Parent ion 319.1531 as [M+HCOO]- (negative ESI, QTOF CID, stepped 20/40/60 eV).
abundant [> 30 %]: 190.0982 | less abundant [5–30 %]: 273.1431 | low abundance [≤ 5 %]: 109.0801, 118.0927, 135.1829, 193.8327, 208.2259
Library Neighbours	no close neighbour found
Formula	C13H18N6O
Fragments	190.0982 C10H12N3O-
Rdbe	8
Smiles	Cc1cc(N2CCC(O)(Cn3ccnn3)C2)nc(C)n1
